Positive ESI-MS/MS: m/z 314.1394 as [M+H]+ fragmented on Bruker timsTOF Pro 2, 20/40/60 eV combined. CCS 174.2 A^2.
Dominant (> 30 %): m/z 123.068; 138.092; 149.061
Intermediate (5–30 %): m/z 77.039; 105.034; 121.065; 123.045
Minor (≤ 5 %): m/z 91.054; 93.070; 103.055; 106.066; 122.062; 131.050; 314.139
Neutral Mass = 313.1314
Precursor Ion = C18H20NO4+
Fragments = 149.061 C9H9O2+; 138.092 C8H12NO+; 123.068 C7H9NO+
Diagnostic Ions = 91.054 = benzyl/tropylium, 77.039 = phenyl
Formula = C18H19NO4
Rdbe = 10
Groups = amide, methoxy, benzene ring
Smiles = COc1ccc(C)cc1NC(=O)Cc1ccc2c(c1)OCCO2
